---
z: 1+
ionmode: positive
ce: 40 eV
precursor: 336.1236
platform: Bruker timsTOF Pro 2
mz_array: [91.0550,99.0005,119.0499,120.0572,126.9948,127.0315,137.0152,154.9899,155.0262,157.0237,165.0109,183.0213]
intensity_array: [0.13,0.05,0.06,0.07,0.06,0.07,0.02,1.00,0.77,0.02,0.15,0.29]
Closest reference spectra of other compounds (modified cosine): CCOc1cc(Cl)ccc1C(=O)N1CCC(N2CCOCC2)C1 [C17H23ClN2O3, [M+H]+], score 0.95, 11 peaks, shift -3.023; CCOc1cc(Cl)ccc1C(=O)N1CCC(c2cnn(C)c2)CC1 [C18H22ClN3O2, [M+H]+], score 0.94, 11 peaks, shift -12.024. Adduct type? [M+H]+. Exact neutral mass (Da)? 335.1149. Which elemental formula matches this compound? C15H18ClN5O2. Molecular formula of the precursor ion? C15H19ClN5O2+. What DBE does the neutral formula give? 9. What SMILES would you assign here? CCOc1cc(Cl)ccc1C(=O)N1CCCC(c2nn[nH]n2)C1.
